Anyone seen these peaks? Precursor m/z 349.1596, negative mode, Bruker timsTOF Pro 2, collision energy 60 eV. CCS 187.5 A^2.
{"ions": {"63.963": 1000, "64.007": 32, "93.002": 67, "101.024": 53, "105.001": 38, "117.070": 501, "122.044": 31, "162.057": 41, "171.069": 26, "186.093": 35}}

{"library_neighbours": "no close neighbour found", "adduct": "[M-H]-", "neutral_mass": "350.1664", "formula": "C18H26N2O3S", "fragments": "186.093 C12H12NO-, 117.070 C9H9-, 105.001 C3H5O2S-, 93.002 C2H5O2S-, 64.007 C3N2-, 63.963 O2S-", "smiles": "CC(NC(=O)N1CC(C)S(=O)(=O)C(C)C1)c1cccc(C2CC2)c1", "name": "N-[1-(3-cyclopropylphenyl)ethyl]-2,6-dimethyl-1,1-dioxo-1lambda6-thiomorpholine-4-carboxamide"}
